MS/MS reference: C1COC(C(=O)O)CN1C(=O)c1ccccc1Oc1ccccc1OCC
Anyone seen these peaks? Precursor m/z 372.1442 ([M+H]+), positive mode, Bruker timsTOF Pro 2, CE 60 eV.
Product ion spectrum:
213.0553:100 185.0602:81 129.0706:44 128.0629:31 157.0657:29 184.0523:29 212.0471:13 92.0262:12
CCS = 182.4
